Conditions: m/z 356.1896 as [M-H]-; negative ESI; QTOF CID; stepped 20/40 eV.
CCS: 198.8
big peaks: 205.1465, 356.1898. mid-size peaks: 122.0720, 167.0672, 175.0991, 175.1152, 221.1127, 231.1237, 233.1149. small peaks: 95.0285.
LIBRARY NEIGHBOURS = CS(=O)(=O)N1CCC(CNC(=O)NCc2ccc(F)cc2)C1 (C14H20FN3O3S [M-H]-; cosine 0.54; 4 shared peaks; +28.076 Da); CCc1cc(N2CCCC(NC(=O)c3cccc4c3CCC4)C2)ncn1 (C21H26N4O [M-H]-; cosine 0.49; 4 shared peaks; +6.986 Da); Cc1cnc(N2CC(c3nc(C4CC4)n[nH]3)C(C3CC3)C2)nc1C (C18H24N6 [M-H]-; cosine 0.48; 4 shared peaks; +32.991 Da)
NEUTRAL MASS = 357.1965
CANDIDATE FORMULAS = C19H24FN5O (+1.1 ppm), C19H27N5S (-5.2 ppm), C16H34ClFNO2P (-8.7 ppm), C13H31N3O6S (+9.9 ppm); 39 CHNOPSFCl formulas within 10 ppm
FORMULA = C19H24FN5O
FRAGMENTS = 231.1237 C12H15N4O-; 175.0991 C9H11N4-; 122.0720 C6H8N3-
SMILES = Cc1cc(N2CCC(NC(=O)NCc3ccc(F)cc3)CC2)nc(C)n1
NAME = 3-[1-(2,6-dimethylpyrimidin-4-yl)piperidin-4-yl]-1-[(4-fluorophenyl)methyl]urea
